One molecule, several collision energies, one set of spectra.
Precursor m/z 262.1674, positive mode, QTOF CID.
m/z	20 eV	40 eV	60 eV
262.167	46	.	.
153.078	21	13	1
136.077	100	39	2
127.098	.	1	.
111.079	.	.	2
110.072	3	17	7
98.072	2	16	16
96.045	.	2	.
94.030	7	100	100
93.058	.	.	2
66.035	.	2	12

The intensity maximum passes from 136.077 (C8H10NO+) at low energy to 94.030 (C5H4NO+) at high energy.
{"adduct": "[M+H]+", "fragments": "153.078 C6H9N4O+, 136.077 C8H10NO+, 110.072 C5H8N3+, 98.072 C4H8N3+, 94.030 C5H4NO+, 66.035 C4H4N+", "formula": "C13H19N5O", "smiles": "n1nc(C)n(C)c1CNC(=O)c1cccn1C(C)C"}
